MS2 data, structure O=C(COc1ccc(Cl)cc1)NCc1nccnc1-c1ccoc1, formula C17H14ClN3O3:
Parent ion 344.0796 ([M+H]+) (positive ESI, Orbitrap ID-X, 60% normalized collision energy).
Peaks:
[
95.0489|5 C6H7O+
104.0492|16 C7H6N+
113.0150|5 C6H6Cl+
131.0603|100 C8H7N2+
139.0057|5
141.0101|4 C7H6ClO+
146.0712|4 C8H8N3+
159.0553|32 C9H7N2O+
]
